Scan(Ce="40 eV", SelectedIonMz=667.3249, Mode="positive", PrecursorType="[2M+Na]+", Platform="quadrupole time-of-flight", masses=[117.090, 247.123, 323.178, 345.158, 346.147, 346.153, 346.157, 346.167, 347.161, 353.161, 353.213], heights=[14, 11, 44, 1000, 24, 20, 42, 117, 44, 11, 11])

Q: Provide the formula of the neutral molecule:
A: C20H22N2O2
Q: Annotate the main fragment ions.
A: 345.158 C20H22N2NaO2+
Q: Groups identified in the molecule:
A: amide, alcohol, benzene ring, pyridine, pyrrolidine
Q: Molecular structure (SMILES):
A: Cc1ccc(-c2cncc(C(=O)N3CCC(O)(C4CC4)C3)c2)cc1
